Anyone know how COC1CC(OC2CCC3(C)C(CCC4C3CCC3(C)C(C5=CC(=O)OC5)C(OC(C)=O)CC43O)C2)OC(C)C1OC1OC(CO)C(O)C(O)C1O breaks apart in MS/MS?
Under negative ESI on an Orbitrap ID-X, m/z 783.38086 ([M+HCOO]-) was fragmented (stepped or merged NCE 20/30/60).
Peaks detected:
59.01349; I=100
71.01351; I=42
73.02917; I=20
85.02918; I=14
101.02416; I=42
113.02428; I=30
159.02976; I=14
161.04546; I=70
